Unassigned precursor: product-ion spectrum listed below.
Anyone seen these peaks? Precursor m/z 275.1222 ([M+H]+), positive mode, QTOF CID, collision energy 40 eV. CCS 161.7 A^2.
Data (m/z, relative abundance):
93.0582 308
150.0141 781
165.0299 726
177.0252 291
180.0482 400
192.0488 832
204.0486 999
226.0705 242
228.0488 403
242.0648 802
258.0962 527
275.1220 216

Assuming [M+H]+, what neutral mass results? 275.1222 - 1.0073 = 274.1149 Da.
Accurate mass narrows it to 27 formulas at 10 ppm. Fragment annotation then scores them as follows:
C12H19FN2O2S -0.7 ppm, 55%
C7H20ClFN6S +2.4 ppm, 80%
C15H18N2OS +3.4 ppm, 88%
C12H16F2N2O3 +7.4 ppm, 61%
C10H18F4N2S +8.2 ppm, 61%
The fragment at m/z 226.0705 argues against C7H20ClFN6S, since only C15H18N2OS gives a fit, namely C14H12NS+.
The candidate C15H18N2OS wins on explained fragment intensity; error +3.4 ppm, RDBE 8.
Fragments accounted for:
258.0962 C15H16NOS+, loss of ammonia (H3N)
242.0648 C14H12NOS+, loss of CH7N
228.0488 C13H10NOS+, loss of C2H9N
204.0486 C11H10NOS+, loss of C4H9N
192.0488 C10H10NOS+, loss of C5H9N
The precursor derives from 4-[4-(2-methoxyphenyl)-1,3-thiazol-2-yl]piperidine (C15H18N2OS), SMILES COc1ccccc1-c1csc(C2CCNCC2)n1.
